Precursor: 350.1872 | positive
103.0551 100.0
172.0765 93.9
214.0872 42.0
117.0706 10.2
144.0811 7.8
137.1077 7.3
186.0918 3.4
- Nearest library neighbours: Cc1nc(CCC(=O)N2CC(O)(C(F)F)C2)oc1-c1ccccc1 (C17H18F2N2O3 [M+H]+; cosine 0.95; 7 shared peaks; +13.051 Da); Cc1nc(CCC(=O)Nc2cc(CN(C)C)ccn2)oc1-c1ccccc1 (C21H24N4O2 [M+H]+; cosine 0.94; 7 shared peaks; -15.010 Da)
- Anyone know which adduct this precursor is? [M+H]+
- What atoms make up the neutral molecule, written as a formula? C21H23N3O2
- Fragment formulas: 214.0872 C13H12NO2+; 186.0918 C12H12NO+; 172.0765 C11H10NO+; 144.0811 C10H10N+; 137.1077 C8H13N2+
- Which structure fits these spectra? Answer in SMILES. c1ccc(-c2oc(CCC(=O)N(c3cccnc3)C(C)C)nc2C)cc1
- Name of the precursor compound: 3-(4-methyl-5-phenyl-1,3-oxazol-2-yl)-N-(propan-2-yl)-N-(pyridin-3-yl)propanamide
- Instrument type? Bruker timsTOF Pro 2
- Which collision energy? 40 eV
- Collision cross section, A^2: 191.9
